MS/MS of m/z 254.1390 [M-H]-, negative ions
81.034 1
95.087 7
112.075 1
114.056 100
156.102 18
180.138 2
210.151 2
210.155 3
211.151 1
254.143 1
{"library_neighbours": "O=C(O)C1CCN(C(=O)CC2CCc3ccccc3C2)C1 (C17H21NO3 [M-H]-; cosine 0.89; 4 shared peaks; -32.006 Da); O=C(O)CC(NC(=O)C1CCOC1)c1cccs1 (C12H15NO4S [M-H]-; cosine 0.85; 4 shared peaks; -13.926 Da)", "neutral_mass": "255.1471", "formula": "C13H21NO4", "precursor_ion": "C13H20NO4-", "fragments": "156.102 C8H14NO2-; 114.056 C5H8NO2-; 95.087 C7H11-", "smiles": "C1COCCC1CCC(=O)N1CCC(C(=O)O)C1", "name": "1-[3-(oxan-4-yl)propanoyl]pyrrolidine-3-carboxylic acid", "instrument": "Bruker timsTOF Pro 2", "collision_energy": "40 eV", "ccs": "162.8"}
